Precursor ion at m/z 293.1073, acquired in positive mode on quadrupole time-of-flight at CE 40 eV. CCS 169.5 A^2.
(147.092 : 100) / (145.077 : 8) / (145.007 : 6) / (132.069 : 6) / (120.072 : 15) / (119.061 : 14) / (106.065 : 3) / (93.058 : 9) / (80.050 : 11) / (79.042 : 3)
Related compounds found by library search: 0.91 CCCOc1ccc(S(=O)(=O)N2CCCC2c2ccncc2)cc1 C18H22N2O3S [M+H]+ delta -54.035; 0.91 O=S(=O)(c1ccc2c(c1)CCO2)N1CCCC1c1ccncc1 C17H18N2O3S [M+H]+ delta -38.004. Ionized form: [M+H]+. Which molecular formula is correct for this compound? C13H16N4O2S. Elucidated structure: Cn1cc(S(=O)(=O)N2CCCC2c2ccncc2)cn1.
